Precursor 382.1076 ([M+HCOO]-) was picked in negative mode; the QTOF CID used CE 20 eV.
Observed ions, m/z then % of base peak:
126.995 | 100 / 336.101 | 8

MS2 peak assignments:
336.101 C17H19ClNO4-; 126.995 C6H4ClO-
Fragment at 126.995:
C6H4ClO-
What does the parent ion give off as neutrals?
CH2O2 (formic acid from the adduct) to 336.101
What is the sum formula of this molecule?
C17H20ClNO4
Unsaturation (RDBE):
8
Functional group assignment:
amide; alcohol; benzene ring; furan; aryl chloride
SMILES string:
CCC(CNC(=O)c1oc(CO)cc1C)Oc1ccccc1Cl
